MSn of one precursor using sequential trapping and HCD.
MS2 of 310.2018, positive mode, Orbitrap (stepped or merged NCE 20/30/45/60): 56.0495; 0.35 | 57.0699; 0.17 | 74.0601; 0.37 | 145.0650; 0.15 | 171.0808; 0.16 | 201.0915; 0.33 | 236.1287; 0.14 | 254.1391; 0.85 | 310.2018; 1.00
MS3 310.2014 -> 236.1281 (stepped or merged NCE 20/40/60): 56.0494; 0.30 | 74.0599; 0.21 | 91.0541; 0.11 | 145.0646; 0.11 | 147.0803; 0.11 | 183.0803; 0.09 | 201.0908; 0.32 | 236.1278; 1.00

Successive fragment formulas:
C17H28NO4+ -(C4H10O)-> C13H18NO3+
Which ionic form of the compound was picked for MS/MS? [M+H]+. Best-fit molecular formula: C17H27NO4. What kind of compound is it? Tetralins. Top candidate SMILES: CC(C)(C)NCC(O)COc1cccc2c1CC(O)C(O)C2. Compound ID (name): nadolol.
